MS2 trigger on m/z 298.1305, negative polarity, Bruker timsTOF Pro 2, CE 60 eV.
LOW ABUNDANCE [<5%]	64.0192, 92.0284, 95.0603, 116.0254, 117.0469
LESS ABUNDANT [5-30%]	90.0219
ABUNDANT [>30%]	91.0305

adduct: [M-H]-
formula: C15H17N5O2
fragments: 117.0469 C7H5N2-; 116.0254 C6H2N3-; 91.0305 C5H3N2-; 90.0219 C5H2N2-
groups: amide; nitrile; pyrazole
smiles: Cc1c(C2OCCC2NC(=O)c2cc(C#N)c[nH]2)cnn1C
